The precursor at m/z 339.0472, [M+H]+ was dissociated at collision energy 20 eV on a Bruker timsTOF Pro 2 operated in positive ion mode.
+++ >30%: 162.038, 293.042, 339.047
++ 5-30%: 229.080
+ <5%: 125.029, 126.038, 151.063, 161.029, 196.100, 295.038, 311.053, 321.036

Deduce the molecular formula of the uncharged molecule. C14H14N2O4S2
Enter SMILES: O=C(O)Cc1cccc(NS(=O)(=O)c2cnc(C3CC3)s2)c1
